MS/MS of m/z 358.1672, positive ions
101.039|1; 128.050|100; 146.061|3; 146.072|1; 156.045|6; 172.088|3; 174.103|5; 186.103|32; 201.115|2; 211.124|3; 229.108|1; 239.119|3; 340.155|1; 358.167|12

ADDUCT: [M+H]+
NEUTRAL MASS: 357.1590
CANDIDATE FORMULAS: C21H19N5O (+2.7 ppm), C18H23N5OS (-6.7 ppm), C19H29Cl2NO (-7.5 ppm); 49 CHNOPSFCl formulas within 10 ppm
FORMULA: C21H19N5O
FRAGMENTS: 239.119 C15H15N2O+, 186.103 C11H12N3+, 174.103 C10H12N3+, 156.045 C10H6NO+, 128.050 C9H6N+
GROUPS: amide; benzene ring; pyridine; piperidine
SMILES: O=C(c1ccc2ccccc2n1)N1CCCC(c2nnc3ccccn23)C1
INSTRUMENT: Bruker timsTOF Pro 2
COLLISION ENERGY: 40 eV
CCS: 182.0
